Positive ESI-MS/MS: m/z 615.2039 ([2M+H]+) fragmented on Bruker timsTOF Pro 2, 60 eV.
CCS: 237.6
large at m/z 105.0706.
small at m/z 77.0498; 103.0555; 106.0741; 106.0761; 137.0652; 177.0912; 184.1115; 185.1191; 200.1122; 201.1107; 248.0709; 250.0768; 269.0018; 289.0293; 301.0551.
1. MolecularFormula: C14H17N3O3S
2. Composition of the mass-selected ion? C28H35N6O6S2+
3. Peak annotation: 105.0706 C8H9+
4. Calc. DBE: 8
5. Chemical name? 1-methyl-4-{[(4-methylphenyl)methyl]sulfamoyl}-1H-pyrrole-2-carboxamide
6. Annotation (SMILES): Cc1ccc(CNS(=O)(=O)c2cc(C(N)=O)n(C)c2)cc1
